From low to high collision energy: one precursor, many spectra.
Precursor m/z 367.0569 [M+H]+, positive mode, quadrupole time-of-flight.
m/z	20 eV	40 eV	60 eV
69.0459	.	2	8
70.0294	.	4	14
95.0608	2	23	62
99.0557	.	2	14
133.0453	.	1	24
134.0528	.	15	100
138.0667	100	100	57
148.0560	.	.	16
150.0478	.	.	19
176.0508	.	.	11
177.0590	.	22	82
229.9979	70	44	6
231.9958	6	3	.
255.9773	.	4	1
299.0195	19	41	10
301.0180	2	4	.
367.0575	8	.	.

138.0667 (C6H8N3O+) is most intense at low collision energy but is overtaken by 134.0528 (C9H7F+) at high collision energy.
Fragments	299.0195 C12H13BrFN2O+, 229.9979 C9H10BrFN+, 176.0508 C10H7FNO+, 148.0560 C9H7FN+, 138.0667 C6H8N3O+, 134.0528 C9H7F+, 133.0453 C9H6F+, 99.0557 C4H7N2O+
Formula	C15H16BrFN4O
Smiles	O=C(NCCn1cccn1)N1CCc2c(Br)ccc(F)c2C1
Name	5-bromo-8-fluoro-N-[2-(1H-pyrazol-1-yl)ethyl]-1,2,3,4-tetrahydroisoquinoline-2-carboxamide
